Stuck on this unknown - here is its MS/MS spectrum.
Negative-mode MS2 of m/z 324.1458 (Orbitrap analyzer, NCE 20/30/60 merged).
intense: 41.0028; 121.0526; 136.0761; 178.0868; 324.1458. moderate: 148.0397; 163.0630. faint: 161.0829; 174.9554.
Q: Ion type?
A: [M-H]-
Q: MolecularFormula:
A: C17H19N5O2
Q: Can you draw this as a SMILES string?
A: COc1ccc(NC(=O)CCNc2cnc3cnccn23)c(C)c1
Q: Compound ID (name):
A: 3-({IMIDAZO[1,2-A]PYRAZIN-3-YL}AMINO)-N-(4-METHOXY-2-METHYLPHENYL)PROPANAMIDE
